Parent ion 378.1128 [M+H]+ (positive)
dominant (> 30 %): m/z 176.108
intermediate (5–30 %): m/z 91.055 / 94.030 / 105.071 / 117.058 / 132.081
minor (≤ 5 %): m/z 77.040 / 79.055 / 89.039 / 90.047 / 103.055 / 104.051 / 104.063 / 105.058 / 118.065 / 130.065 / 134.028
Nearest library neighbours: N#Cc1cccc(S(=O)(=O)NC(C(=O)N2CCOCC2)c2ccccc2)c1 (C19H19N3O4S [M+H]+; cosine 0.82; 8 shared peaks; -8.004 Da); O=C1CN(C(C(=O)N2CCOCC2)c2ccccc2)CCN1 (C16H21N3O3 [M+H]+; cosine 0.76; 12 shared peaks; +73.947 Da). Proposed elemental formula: C17H19N3O5S. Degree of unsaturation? 10. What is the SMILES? N1(S(=O)(=O)c2ccc(CNC(=O)c3ncccc3O)cc2)CCOCC1. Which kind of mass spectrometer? Bruker timsTOF Pro 2. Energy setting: 60 eV. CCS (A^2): 185.0.
